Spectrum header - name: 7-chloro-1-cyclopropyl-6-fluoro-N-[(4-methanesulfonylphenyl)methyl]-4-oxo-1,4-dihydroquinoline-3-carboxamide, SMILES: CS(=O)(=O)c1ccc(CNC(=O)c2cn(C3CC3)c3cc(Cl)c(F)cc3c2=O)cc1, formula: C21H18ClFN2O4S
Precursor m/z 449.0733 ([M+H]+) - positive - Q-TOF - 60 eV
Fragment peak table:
intense [> 30 %]: m/z 107.0496 264.0225
moderate [5–30 %]: m/z 196.0327 236.0277 223.9923 173.0634 77.0387 201.0585 222.0124 172.0554 208.0324
faint [≤ 5 %]: m/z 161.0649
